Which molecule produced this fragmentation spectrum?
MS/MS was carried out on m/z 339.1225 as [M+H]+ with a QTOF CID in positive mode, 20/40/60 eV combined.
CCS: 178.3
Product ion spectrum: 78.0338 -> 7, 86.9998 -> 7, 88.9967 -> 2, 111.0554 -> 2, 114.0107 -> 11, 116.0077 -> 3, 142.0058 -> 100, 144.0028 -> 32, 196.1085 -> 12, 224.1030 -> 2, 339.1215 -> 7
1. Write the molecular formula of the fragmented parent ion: C15H20ClN4O3+
2. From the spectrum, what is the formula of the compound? C15H19ClN4O3
3. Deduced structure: CC(C)c1nnc(C2CN(C(=O)c3cc(Cl)cn3C)CCO2)o1
